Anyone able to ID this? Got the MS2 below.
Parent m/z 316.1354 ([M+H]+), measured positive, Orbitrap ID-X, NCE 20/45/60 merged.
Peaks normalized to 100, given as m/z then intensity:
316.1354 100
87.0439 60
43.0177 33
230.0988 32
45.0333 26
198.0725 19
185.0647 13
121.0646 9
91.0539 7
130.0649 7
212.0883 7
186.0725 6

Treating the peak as [M+H]+ leaves a neutral of 316.1354 - 1.0073 = 315.1281 Da.
Candidates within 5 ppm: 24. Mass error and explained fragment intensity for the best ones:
C15H19F2NO4 -0.3 ppm, 100%
C9H21N3O9 +1.1 ppm, 89%
C10H25N3O4S2 -1.7 ppm, 89%
C9H20F2N5O3P +3.0 ppm, 87%
C10H17N7O5 -3.2 ppm, 100%
Fragment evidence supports C15H19F2NO4 and C10H17N7O5 equally; accepted formula C15H19F2NO4 at -0.3 ppm with RDBE 6.
Can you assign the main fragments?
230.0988 C11H14F2NO2+, loss of C4H6O2
198.0725 C10H10F2NO+, loss of C5H10O3
185.0647 C9H9F2NO+, loss of C6H11O3
130.0649 C9H8N+, loss of C6H12F2O4
121.0646 C8H9O+, loss of C7H11F2NO3
91.0539 C7H7+, loss of C8H13F2NO4; benzyl/tropylium
87.0439 C4H7O2+, loss of C11H13F2NO2
45.0333 C2H5O+, loss of C13H15F2NO3
43.0177 C2H3O+, loss of C13H17F2NO3
Structural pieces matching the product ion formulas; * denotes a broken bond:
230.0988 *N1CCOC(c2ccc(OC(F)F)cc2)C1
87.0439 *CCCC(=O)O
It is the C15H19F2NO4 compound drawn as O=C(O)CCCN1CCOC(c2ccc(OC(F)F)cc2)C1.
